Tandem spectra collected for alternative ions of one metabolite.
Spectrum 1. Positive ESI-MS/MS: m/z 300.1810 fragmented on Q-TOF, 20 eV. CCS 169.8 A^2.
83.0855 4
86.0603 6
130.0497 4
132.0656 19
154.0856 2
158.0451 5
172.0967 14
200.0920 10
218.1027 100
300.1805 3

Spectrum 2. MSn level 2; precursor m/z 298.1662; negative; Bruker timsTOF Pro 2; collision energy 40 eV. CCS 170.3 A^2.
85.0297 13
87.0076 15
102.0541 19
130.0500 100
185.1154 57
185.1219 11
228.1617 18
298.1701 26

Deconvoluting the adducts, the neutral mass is 299.1737 from 300.1810 as [M+H]+, 299.1735 from 298.1662 as [M-H]-.
Chemical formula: C15H25NO5. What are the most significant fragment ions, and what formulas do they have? from the [M+H]+ precursor, 218.1027 C9H16NO5+; 200.0920 C9H14NO4+; 172.0967 C8H14NO3+; 132.0656 C5H10NO3+; 86.0603 C4H8NO+. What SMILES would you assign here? CCC(OC1CCCCC1)C(=O)N1CCOC(C(=O)O)C1.
